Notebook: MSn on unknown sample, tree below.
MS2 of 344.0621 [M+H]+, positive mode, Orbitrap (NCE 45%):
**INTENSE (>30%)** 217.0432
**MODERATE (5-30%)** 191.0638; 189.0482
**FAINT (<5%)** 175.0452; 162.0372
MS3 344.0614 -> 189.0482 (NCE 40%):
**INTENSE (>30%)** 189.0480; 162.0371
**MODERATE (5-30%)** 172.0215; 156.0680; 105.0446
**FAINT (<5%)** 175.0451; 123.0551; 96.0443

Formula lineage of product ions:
C17H15ClN3OS+ -(C7H6ClNO)-> C10H9N2S+
Formula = C17H14ClN3OS
Smiles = O=C(NCc1ccnc(-c2cccs2)c1)Nc1ccccc1Cl
